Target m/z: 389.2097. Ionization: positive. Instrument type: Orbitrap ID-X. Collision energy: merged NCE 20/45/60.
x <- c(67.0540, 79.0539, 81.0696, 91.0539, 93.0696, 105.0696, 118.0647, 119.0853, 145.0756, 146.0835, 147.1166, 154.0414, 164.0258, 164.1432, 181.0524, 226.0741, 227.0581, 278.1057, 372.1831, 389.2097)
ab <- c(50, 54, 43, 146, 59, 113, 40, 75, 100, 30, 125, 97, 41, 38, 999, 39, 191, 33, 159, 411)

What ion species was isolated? [M+H]+
What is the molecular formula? C21H29ClN4O
What's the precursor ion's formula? C21H30ClN4O+
Annotate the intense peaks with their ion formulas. 372.1831 C21H27ClN3O+, 181.0524 C9H10ClN2+, 147.1166 C11H15+, 105.0696 C8H9+, 91.0539 C7H7+
Structure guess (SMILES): O=C(c1ccc(Cl)c(N2CCCC2)n1)N1CCCCC12CC1CCC(C2)N1
